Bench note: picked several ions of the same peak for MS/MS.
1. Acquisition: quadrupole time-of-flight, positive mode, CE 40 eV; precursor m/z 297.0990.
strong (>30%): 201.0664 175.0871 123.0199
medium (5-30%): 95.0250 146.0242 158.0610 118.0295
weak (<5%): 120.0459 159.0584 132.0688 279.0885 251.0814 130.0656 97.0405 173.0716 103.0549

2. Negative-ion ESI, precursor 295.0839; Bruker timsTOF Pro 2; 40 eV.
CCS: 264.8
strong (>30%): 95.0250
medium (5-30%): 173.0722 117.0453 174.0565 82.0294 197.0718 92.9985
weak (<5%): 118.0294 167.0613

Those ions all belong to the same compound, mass 296.0917 from 297.0990 as [M+H]+; 296.0912 from 295.0839 as [M-H]-.
Q: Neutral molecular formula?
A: C15H12N4O3
Q: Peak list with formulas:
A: from the [M-H]- precursor, 173.0722 C10H9N2O-; 118.0294 C7H4NO-; 95.0250 C4H3N2O-; 82.0294 C4H4NO-
Q: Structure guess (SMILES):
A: Cc1cnc(-c2cccc(NC(=O)c3ccc(=O)[nH]n3)c2)o1
